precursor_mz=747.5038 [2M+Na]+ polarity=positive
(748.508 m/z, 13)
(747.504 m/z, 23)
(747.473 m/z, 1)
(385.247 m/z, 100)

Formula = C21H34N2O3
Instrument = Bruker timsTOF Pro 2
Collision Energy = 20 eV
Ccs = 280.5
